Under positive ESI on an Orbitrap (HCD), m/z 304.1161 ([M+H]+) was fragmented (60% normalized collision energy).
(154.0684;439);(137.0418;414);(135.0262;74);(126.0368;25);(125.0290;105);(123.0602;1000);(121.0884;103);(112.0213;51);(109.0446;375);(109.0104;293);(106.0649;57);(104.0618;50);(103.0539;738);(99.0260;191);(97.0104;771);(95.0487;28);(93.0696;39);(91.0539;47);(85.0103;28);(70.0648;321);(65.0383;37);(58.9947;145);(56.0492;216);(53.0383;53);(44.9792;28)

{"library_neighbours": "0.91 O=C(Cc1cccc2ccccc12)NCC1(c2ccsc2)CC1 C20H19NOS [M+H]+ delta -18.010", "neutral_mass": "303.1093", "formula": "C17H18FNOS", "diagnostic_ions": "109.0446 = fluorobenzyl", "rdbe": "9", "smiles": "O=C(CCc1ccccc1F)NCC1(c2ccsc2)CC1"}
